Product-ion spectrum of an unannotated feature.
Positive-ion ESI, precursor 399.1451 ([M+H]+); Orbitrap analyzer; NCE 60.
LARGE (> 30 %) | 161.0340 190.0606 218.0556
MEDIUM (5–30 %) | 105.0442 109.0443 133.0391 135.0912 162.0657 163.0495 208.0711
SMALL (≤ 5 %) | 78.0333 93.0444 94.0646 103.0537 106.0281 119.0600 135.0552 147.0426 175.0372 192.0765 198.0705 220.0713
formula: C20H19FN4O4
smiles: Cn1c(=O)c2cc(C(=O)N3CCOC(c4ccccc4F)C3)cnc2n(C)c1=O
